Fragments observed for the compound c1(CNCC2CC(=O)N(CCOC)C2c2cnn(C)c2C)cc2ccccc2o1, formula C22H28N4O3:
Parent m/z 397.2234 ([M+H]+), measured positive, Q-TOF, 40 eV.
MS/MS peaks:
[109.076,3]
[110.060,7]
[131.050,100]
[135.092,21]
[142.087,11]
[163.087,8]
[206.129,3]
[238.156,35]
